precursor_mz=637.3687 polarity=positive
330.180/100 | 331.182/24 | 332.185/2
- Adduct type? [2M+Na]+
- Exact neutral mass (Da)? 307.1896
- Give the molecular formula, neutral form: C16H25N3O3
- Instrument: Bruker timsTOF Pro 2
- Collision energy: 20 eV
- Collision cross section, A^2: 278.8
